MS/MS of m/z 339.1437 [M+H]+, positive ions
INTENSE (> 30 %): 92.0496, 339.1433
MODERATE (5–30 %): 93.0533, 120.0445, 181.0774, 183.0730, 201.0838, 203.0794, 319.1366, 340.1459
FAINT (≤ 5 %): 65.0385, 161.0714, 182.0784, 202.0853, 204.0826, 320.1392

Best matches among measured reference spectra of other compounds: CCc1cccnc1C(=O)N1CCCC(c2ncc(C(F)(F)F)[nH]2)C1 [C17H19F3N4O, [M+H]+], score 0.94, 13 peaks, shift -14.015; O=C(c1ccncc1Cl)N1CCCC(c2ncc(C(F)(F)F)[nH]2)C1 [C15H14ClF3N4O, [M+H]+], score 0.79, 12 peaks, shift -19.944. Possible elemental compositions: C16H17F3N4O (+2.9 ppm), C13H24ClFN4OS (+6.2 ppm), C19H16F2N4 (+6.3 ppm), C11H20F2N6O2S (+8.2 ppm); 56 CHNOPSFCl formulas within 10 ppm. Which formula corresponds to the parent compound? C16H17F3N4O. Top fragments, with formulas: 319.1366 C16H17F2N4O+, 203.0794 C9H10F3N2+, 183.0730 C9H9F2N2+, 120.0445 C7H6NO+, 92.0496 C6H6N+. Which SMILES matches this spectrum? Cc1cccnc1C(=O)N1CCCC(c2ncc(C(F)(F)F)[nH]2)C1. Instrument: Bruker timsTOF Pro 2. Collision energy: 20/40/60 eV combined. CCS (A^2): 168.5.
